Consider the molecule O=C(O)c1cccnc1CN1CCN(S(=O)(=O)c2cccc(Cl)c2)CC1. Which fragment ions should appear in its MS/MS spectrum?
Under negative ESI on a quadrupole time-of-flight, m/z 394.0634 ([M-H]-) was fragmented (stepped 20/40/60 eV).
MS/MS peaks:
strong (>30%): 174.9629 [C6H4ClO2S-] 350.0747 [C16H17ClN3O2S-] 394.0641 [C17H17ClN3O4S-]
medium (5-30%): 111.0006 [C6H4Cl-] 189.9738 [C6H5ClNO2S-]
weak (<5%): 126.0111 133.0768 [C8H9N2-]
Ion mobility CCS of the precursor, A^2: 180.8
